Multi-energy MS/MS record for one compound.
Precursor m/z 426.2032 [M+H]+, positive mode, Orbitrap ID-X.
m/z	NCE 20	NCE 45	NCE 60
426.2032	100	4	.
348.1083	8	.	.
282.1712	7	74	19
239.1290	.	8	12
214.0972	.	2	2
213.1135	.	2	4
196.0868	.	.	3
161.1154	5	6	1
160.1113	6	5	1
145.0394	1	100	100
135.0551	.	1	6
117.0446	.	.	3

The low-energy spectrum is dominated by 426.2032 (C24H24N7O+), the high-energy spectrum by 145.0394 (C8H5N2O+).
{"formula": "C24H23N7O", "smiles": "[nH]1cnc2ccc(C(=O)N3CCN(c4nc(-c5ccccn5)nc5c4CCC5)CC3)cc12"}
